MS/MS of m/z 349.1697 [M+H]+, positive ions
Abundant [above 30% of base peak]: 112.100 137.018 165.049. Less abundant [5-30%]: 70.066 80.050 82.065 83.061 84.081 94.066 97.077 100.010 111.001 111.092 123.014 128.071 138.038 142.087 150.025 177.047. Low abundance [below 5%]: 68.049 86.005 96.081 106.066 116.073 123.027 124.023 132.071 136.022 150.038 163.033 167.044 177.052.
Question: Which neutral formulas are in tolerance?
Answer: C17H30ClO3P (+0.9 ppm), C17H24N4O2S (+1.2 ppm), C16H26ClF5 (-5.4 ppm), C20H26FO2P (-8.7 ppm), C17H29FO2S2 (+9.0 ppm); 57 CHNOPSFCl formulas within 10 ppm
Question: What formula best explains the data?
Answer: C17H24N4O2S
Question: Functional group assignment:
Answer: ester, methoxy, tertiary amine, imidazole, thiazole
Question: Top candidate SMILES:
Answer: COC(=O)CN1CCCN(Cc2c(C3CC3)nc3sccn23)CC1
Question: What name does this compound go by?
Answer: methyl 2-[4-({6-cyclopropylimidazo[2,1-b][1,3]thiazol-5-yl}methyl)-1,4-diazepan-1-yl]acetate
Question: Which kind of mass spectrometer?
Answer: Bruker timsTOF Pro 2
Question: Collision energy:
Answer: 60 eV
Question: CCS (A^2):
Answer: 180.4
